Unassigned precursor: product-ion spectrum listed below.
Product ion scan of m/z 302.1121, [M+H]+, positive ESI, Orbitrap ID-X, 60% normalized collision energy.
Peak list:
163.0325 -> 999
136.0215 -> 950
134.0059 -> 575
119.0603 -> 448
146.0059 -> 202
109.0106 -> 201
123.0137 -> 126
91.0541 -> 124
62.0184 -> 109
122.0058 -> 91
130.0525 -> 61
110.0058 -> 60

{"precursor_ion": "C16H17FN3S+", "formula": "C16H16FN3S", "smiles": "Fc1ccc(CCNCc2cn[nH]c2-c2cccs2)cc1"}
